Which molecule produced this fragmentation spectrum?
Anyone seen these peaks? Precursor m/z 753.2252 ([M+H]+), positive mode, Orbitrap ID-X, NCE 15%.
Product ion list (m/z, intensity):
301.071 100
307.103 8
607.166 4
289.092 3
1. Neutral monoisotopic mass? 752.2164
2. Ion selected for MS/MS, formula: C34H41O19+
3. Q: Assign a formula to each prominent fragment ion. 607.166 C28H31O15+; 307.103 C12H19O9+; 301.071 C16H13O6+
4. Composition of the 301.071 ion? C16H13O6+
5. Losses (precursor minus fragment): C6H10O4 (an anhydro-deoxyhexose) to 607.166
6. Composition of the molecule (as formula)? C34H40O19
7. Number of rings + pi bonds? 15
8. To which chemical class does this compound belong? Flavonoids / Flavonoid glycosides
9. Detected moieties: carboxylic acid; ester; phenol; alcohol; methoxy; glycoside; benzene ring
10. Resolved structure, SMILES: COc1cc(O)c2c(=O)c(OC3OC(COC(=O)CC(C)(O)CC(=O)O)C(OC4OC(C)C(O)C(O)C4O)C(O)C3O)c(-c3ccc(O)cc3)oc2c1
